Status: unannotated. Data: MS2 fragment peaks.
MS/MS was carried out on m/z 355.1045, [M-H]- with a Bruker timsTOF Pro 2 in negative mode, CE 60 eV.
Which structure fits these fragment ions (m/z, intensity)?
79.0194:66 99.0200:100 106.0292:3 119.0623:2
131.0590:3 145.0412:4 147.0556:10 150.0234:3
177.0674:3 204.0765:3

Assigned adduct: [M-H]-. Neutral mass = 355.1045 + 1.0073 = 356.1118 Da.
Candidate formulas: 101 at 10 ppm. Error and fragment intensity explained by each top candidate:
C17H16N4O5 -0.8 ppm, 100%
C12H17ClN8O3 +1.6 ppm, 100%
C11H17N8O4P +2.1 ppm, 100%
C10H16N10O3S -2.7 ppm, 100%
C10H13FN10O4 +3.5 ppm, 100%
Coverage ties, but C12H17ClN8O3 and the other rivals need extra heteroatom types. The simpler C17H16N4O5 is right (-0.8 ppm; RDBE 12).
Peak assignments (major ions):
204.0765 C10H10N3O2-, loss of C7H5NO3
150.0234 C10H2N2-, loss of C7H13N2O5
147.0556 C8H7N2O-, loss of C9H8N2O4
145.0412 C8H5N2O-, loss of C9H10N2O4
106.0292 C6H4NO-, loss of C11H11N3O4
99.0200 C3H3N2O2-, loss of C14H12N2O3
79.0194 C5H3O-, loss of C12H12N4O4
Fragment-to-structure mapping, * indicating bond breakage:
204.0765 *Nc1cccc(CN2C(=O)CNC2=O)c1
147.0556 *NCC(=O)Nc1cccc(*)c1
145.0412 *NCC(=O)Nc1cccc(*)c1
99.0200 *N1C(=O)CNC1=O
Match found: C17H16N4O5 / O=C(CNC(=O)c1ccco1)Nc1cccc(CN2C(=O)CNC2=O)c1
